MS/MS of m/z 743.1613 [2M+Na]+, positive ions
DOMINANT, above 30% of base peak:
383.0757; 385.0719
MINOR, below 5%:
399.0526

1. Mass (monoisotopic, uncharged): 360.0852
2. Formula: C16H16ClF3N2O2
3. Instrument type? Bruker timsTOF Pro 2
4. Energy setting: 40 eV
5. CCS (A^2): 245.5
